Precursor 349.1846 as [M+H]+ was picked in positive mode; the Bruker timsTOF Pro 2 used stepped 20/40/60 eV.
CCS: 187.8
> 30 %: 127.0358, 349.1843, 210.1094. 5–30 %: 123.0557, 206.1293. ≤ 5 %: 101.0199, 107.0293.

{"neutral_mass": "348.1762", "formula": "C18H22F2N4O", "name": "N-{1-[(2,6-difluorophenyl)methyl]piperidin-3-yl}-1,3-dimethyl-1H-pyrazole-5-carboxamide", "smiles": "Cc1cc(C(=O)NC2CCCN(Cc3c(F)cccc3F)C2)n(C)n1"}
